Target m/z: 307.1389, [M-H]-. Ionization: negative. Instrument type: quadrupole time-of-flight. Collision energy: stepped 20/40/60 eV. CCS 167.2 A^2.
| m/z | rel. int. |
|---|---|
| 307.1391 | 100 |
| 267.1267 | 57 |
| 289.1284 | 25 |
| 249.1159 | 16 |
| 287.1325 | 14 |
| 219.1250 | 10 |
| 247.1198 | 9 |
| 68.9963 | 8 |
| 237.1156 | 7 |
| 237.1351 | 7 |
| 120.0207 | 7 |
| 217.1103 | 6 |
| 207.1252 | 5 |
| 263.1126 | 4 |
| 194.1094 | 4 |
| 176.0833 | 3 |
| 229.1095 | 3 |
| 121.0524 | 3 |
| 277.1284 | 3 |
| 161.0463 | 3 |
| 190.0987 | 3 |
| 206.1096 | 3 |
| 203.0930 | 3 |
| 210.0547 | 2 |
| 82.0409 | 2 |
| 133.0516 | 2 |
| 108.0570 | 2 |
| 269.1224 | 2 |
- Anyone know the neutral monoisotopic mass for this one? 308.1460
- Write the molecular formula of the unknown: C12H19F3N4O2
- What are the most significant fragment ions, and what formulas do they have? 289.1284 C12H16F3N4O-; 267.1267 C12H16FN4O2-; 249.1159 C12H14FN4O-
- Detected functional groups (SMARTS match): amide; alcohol; pyrazole; trifluoromethyl
- Structure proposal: CC(C)(C)C(NC(=O)c1cnn(CCO)c1N)C(F)(F)F
